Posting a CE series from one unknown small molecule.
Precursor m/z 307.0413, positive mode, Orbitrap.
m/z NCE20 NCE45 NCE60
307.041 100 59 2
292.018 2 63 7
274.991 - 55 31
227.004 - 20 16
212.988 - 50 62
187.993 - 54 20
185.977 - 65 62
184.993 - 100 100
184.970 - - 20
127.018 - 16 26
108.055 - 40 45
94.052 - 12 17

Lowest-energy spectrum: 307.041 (C13H12ClN4OS+) on top. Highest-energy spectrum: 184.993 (C7H6ClN2S+) on top.
- Adduct: [M+H]+
- Give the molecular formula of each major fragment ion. 292.018 C12H9ClN4OS+; 274.991 C12H6ClN3OS+; 227.004 C9H8ClN2OS+; 212.988 C8H6ClN2OS+; 185.977 C7H5ClNOS+; 184.993 C7H6ClN2S+; 184.970 C7H4ClNOS+; 108.055 C5H6N3+
- What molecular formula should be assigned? C13H11ClN4OS
- Structure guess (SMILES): COc1ccc(Cl)c2sc(NCc3ncccn3)nc12
